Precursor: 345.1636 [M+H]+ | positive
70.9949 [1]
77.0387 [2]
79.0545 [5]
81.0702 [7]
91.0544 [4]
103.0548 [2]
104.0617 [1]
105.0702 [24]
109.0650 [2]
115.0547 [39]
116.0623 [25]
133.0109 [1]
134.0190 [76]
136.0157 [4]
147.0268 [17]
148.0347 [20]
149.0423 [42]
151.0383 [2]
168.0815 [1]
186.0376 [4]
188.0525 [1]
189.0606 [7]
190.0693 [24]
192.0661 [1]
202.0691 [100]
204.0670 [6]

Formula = C19H24N2O2S
Smiles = Cc1sc(CCNC(=O)CC2(O)CCCC2)nc1-c1ccccc1
Instrument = Bruker timsTOF Pro 2
Collision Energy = 60 eV
Ccs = 185.5
